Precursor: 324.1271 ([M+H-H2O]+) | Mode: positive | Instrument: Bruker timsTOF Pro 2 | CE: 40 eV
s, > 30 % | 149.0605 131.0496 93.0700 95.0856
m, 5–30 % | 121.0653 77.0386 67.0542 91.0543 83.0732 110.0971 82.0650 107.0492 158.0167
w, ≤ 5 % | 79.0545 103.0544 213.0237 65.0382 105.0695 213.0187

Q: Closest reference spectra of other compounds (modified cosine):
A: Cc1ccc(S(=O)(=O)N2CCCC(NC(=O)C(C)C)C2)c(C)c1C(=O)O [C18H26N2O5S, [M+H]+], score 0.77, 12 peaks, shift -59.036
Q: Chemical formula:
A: C16H23NO5S
Q: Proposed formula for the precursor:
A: C16H22NO4S+
Q: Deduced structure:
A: Cc1ccc(S(=O)(=O)NCCCC2(O)CCC2)c(C)c1C(=O)O
